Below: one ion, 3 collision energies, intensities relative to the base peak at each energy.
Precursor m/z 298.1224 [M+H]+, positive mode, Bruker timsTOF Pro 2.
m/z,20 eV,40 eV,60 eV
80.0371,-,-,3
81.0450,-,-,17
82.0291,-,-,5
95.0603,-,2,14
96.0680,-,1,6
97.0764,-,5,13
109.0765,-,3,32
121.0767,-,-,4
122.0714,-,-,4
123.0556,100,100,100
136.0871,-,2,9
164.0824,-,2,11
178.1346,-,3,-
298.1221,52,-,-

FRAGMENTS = 164.0824 C8H10N3O+, 123.0556 C6H7N2O+, 97.0764 C5H9N2+, 95.0603 C5H7N2+, 81.0450 C4H5N2+
FORMULA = C13H19N3O3S
SMILES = C=CCN(C(=O)c1cc(C)nn1C)C1CCS(=O)(=O)C1
NAME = N-(1,1-dioxo-1lambda6-thiolan-3-yl)-1,3-dimethyl-N-(prop-2-en-1-yl)-1H-pyrazole-5-carboxamide
